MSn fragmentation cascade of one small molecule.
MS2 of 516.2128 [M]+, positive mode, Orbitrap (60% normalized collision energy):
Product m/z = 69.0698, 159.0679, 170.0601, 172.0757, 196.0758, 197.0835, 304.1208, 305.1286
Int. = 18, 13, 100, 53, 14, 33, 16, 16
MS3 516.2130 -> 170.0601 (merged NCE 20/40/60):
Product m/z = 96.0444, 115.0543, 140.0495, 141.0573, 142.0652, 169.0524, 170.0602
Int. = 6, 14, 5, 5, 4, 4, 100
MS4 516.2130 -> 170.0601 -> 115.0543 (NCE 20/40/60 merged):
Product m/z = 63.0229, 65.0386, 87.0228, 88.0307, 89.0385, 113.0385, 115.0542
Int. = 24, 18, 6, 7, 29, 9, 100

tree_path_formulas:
C29H30N3O6+ -(C18H22N2O5)-> C11H8NO+ -(C2HNO)-> C9H7+
formula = C29H30N3O6+
smiles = CCN1C(=CC=Cc2oc3ccccc3[n+]2CCCCCC(=O)ON2C(=O)CCC2=O)Oc2ccccc21
name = CY2-SE
